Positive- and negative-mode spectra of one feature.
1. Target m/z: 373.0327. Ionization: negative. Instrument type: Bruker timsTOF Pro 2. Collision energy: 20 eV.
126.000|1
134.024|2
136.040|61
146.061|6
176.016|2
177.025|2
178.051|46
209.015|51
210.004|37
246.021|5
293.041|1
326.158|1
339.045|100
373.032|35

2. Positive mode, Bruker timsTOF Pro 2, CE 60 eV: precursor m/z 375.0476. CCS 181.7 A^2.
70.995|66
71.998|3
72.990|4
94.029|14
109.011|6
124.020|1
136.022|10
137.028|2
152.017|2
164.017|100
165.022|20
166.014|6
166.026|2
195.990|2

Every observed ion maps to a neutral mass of 374.0400 from 373.0327 as [M-H]-; 374.0403 from 375.0476 as [M+H]+.
Formula	C17H14N2O4S2
Fragments	from the [M+H]+ precursor, 164.017 C8H6NOS+; 136.022 C7H6NS+; 94.029 C5H4NO+; 70.995 C3H3S+
Smiles	O=C(CSCc1csc(-c2ccco2)n1)Nc1ccc2c(c1)OCO2
